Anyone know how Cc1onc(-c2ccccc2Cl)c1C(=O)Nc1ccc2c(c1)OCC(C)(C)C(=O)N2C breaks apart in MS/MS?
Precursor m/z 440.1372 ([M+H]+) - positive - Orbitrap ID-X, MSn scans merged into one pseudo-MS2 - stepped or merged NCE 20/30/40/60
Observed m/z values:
Low abundance, ≤ 5 %: m/z 194.037
Less abundant, 5–30 %: m/z 355.072, 150.011, 161.035, 75.023, 72.984, 88.031
Abundant, > 30 %: m/z 178.006, 177.066, 123.000, 370.095, 162.042
